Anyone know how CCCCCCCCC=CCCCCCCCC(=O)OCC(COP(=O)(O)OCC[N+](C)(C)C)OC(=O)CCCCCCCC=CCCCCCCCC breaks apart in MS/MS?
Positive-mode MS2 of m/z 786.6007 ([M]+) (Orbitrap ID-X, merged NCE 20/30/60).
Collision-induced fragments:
> 30 %: 184.073 [C5H15NO4P+]
5–30 %: 86.096 [C5H12N+], 124.999 [C2H6O4P+]
≤ 5 %: 60.080 [C3H10N+], 71.073 [C4H9N+], 98.984 [H4O4P+], 786.604 [C44H85NO8P+]
